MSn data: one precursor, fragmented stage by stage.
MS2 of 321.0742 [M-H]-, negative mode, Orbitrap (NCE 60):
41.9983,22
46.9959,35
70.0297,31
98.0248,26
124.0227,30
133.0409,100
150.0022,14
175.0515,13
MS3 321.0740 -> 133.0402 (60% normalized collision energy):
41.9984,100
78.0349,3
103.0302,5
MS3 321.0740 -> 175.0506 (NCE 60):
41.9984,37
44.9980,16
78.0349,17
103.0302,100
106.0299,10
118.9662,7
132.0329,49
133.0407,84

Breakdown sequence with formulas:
C15H17N2O2S2- -(C8H12OS2)-> C7H5N2O-
C15H17N2O2S2- -(C6H10S2)-> C9H7N2O2-
- Which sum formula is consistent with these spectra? C15H18N2O2S2
- Structure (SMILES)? CSc1ncccc1C(=O)NCC(C)(O)Cc1ccsc1
- Any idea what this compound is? N-{2-hydroxy-2-[(thiophen-3-yl)methyl]propyl}-2-(methylsulfanyl)pyridine-3-carboxamide
